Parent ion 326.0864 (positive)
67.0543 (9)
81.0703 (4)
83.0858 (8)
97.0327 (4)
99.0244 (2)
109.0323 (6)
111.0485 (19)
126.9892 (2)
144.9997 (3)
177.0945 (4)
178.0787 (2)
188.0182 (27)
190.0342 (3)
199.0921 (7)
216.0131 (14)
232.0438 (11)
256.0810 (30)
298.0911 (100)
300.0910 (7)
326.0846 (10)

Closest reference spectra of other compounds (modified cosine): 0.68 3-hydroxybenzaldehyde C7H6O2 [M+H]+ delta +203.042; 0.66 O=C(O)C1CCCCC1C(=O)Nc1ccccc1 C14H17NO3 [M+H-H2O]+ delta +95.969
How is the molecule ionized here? [M+H-H2O]+
What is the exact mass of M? 343.0890
What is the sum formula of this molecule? C15H18FNO5S
Assigned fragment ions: 298.0911 C14H17FNO3S+, 256.0810 C12H15FNO2S+, 232.0438 C9H11FNO3S+, 216.0131 C8H7FNO3S+, 188.0182 C7H7FNO2S+
Suggested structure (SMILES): C1CCC(CC(=O)Nc2cc(S(C)(=O)=O)ccc2F)(C(=O)O)C1
Instrument: Bruker timsTOF Pro 2
Which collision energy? stepped 20/40/60 eV
Collision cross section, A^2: 176.5
